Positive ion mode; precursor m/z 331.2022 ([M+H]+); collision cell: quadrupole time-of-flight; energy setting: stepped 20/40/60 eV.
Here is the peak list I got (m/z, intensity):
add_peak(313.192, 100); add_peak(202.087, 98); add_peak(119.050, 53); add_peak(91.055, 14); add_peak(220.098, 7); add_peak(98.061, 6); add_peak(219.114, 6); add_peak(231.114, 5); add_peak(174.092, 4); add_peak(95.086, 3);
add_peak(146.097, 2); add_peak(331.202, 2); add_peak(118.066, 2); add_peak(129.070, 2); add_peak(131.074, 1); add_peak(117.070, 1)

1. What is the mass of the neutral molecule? 330.1943
2. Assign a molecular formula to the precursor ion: C19H27N2O3+
3. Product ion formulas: 313.192 C19H25N2O2+; 202.087 C12H12NO2+; 119.050 C8H7O+
4. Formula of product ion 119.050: C8H7O+
5. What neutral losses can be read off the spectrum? H2O (water) to 313.192
6. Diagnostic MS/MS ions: 91.055 = benzyl/tropylium
7. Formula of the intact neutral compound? C19H26N2O3
8. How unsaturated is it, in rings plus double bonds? 8
9. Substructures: amide; lactam; alcohol; benzene ring
10. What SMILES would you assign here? CC1(O)CCCN(C(=O)c2cccc(CN3CCCC3=O)c2)CC1
